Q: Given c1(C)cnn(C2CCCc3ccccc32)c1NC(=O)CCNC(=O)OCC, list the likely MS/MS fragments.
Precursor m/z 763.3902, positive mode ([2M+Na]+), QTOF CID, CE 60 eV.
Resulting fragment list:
strong (>30%): 263.112 393.190
medium (5-30%): 304.143
weak (<5%): 347.151
Collision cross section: 265.2
